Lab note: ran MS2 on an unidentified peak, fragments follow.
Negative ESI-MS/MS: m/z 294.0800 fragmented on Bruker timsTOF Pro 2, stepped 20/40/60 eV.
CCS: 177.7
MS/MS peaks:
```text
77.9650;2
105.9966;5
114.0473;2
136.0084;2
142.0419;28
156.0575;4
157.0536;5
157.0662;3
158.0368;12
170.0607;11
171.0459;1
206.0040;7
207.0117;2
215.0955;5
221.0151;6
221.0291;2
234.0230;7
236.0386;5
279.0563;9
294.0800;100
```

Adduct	[M-H]-
Precursor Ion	C14H16NO4S-
Neutral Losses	CH3 (a methyl radical) to 279.0563
Formula	C14H17NO4S
Smiles	c1ccc2c(S(=O)(=O)NCCCO)ccc(OC)c2c1
